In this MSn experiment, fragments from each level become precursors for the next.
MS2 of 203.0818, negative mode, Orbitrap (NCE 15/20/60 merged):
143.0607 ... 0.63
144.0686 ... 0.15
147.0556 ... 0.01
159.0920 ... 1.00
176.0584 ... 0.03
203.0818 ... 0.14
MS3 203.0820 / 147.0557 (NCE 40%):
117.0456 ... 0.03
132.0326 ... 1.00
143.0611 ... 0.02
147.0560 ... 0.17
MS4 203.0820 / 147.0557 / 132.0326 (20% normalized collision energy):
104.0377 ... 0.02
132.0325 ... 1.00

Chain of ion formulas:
C11H11N2O2-, minus C3H4O gives C8H7N2O-, minus CH3 gives C7H4N2O-
adduct	[M-H]-
formula	C11H12N2O2
smiles	c1cccc2nc(CC)n(CC(=O)O)c12
